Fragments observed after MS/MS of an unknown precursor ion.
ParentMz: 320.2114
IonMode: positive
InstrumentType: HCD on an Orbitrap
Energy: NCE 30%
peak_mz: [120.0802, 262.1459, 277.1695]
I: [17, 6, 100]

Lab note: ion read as [M+H]+, so M = 320.2114 - 1.0073 = 319.2041 Da.
Within 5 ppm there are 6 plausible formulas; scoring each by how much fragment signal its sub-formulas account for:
C11H23F2N9 -1.0 ppm, 100%
C13H26F5N3 -1.8 ppm, 86%
C21H25N3 -2.3 ppm, 100%
Coverage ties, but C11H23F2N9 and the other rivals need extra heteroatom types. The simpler C21H25N3 is right (-2.3 ppm; RDBE 11).
Product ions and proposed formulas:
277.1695 C19H21N2+, loss of C2H5N
262.1459 C18H18N2+, loss of C3H8N
120.0802 C8H10N+, loss of C13H16N2
Assigned: Dimebolin / C21H25N3 / Cc1ccc2c(c1)c1c(n2CCc2ccc(C)nc2)CCN(C)C1
